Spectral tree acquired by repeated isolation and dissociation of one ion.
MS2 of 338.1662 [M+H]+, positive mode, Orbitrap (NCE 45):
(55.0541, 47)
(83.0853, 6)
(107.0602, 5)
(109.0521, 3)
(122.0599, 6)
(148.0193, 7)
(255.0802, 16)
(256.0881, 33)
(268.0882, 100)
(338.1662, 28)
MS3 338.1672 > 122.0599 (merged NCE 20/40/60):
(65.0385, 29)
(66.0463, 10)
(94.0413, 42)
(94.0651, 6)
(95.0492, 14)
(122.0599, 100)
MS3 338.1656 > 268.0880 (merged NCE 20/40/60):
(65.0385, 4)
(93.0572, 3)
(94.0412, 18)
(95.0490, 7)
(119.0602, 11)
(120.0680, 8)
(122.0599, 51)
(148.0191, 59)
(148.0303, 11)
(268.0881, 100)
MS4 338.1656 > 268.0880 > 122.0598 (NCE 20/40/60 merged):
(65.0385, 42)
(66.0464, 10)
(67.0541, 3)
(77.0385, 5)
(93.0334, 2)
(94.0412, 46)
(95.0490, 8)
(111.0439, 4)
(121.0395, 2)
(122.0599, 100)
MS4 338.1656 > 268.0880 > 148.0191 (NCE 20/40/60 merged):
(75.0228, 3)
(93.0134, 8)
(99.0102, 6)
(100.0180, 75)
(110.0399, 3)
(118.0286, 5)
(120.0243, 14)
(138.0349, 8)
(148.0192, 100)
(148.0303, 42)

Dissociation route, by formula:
C20H21FN3O+ -(C13H13FN2)-> C7H8NO+
C20H21FN3O+ -(C5H10)-> C15H11FN3O+ -(C8H3FN2)-> C7H8NO+
C20H21FN3O+ -(C5H10)-> C15H11FN3O+ -(C7H8N2)-> C8H3FNO+
FORMULA	C20H20FN3O
SMILES	CC1CCCCN1c1ccc(NC(=O)c2ccc(C#N)cc2F)cc1
